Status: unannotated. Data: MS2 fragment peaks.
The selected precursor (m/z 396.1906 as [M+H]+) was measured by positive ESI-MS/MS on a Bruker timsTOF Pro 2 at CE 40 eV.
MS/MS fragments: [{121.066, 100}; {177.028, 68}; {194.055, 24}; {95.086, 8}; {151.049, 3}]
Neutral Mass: 395.1821
Precursor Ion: C20H25F3N3O2+
Fragments: 194.055 C6H7F3N3O+; 177.028 C6H4F3N2O+; 95.086 C7H11+
Formula: C20H24F3N3O2
Rdbe: 9
Groups: amide, methoxy, benzene ring, pyrazole, trifluoromethyl
Name: N-{[1-(4-methoxyphenyl)cyclohexyl]methyl}-1-(2,2,2-trifluoroethyl)-1H-pyrazole-4-carboxamide
Smiles: COc1ccc(C2(CNC(=O)c3cnn(CC(F)(F)F)c3)CCCCC2)cc1
